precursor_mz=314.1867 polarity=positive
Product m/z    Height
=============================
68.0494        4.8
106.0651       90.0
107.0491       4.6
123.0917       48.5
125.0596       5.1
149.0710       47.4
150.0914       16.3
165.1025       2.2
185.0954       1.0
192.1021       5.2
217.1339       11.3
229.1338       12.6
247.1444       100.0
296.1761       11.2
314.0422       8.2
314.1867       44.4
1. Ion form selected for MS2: [M+H]+
2. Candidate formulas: C9H25FN7O2P (+0.9 ppm), C18H23N3O2 (+1.3 ppm), C15H24FN3O3 (-2.4 ppm), C17H28ClNO2 (-4.6 ppm); 14 CHNOPSFCl formulas within 5 ppm
3. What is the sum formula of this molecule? C18H23N3O2
4. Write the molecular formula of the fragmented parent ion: C18H24N3O2+
5. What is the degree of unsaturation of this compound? 9
6. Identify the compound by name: EiM08-39196
7. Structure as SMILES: O=C(CC1(n2cccc2)CCOCC1)NCCc1ccccn1
8. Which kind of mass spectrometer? Orbitrap ID-X
9. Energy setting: NCE 30%
